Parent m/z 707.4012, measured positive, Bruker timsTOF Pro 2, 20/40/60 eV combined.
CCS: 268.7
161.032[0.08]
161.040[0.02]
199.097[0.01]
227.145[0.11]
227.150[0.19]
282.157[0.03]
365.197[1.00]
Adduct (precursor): [2M+Na]+
Which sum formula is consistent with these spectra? C19H26N4O2
Name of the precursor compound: 1-[(1-benzylpiperidin-3-yl)methyl]-3-[(5-methyl-1,2-oxazol-3-yl)methyl]urea
In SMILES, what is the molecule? C1C(CNC(=O)NCc2cc(C)on2)CCCN1Cc1ccccc1
